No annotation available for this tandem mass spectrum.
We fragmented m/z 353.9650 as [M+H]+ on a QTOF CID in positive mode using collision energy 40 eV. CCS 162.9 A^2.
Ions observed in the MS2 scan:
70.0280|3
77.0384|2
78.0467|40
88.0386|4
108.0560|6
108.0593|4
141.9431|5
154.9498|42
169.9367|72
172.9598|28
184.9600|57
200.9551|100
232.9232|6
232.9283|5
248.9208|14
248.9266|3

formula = C10H12BrNO6S
name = (2S)-3-(2-bromo-4-methoxybenzenesulfonamido)-2-hydroxypropanoic acid
smiles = COc1ccc(S(=O)(=O)NCC(O)C(=O)O)c(Br)c1
